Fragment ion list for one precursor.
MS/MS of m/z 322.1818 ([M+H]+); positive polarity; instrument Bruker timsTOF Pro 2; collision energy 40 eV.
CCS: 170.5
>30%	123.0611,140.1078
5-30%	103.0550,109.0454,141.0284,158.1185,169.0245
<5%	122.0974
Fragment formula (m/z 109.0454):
C7H6F+
What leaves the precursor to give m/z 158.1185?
C10H9FO
Any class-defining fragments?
109.0454 = fluorobenzyl
What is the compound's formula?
C18H24FNO3
Give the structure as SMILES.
CC(CC(=O)N1CCCCC1CCC(=O)O)c1cccc(F)c1
